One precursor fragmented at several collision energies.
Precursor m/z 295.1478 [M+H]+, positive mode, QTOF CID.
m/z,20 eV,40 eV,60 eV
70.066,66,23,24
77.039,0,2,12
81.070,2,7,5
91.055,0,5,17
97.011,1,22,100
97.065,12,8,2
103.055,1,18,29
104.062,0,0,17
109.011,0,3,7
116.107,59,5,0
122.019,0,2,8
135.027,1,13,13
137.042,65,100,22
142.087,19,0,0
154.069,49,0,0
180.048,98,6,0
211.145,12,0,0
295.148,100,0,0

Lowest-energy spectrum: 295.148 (C15H23N2O2S+) on top. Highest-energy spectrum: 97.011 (C5H5S+) on top.
FRAGMENTS: 211.145 C11H19N2O2+; 180.048 C9H10NOS+; 154.069 C8H12NS+; 142.087 C7H12NO2+; 137.042 C8H9S+; 135.027 C8H7S+; 116.107 C6H14NO+; 97.065 C6H9O+
FORMULA: C15H22N2O2S
SMILES: O=C(NCCC1CCCO1)N1CCCC1c1cccs1
